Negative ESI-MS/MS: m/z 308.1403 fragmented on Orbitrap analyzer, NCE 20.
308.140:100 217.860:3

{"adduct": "[M-H]-", "formula": "C18H19N3O2"}
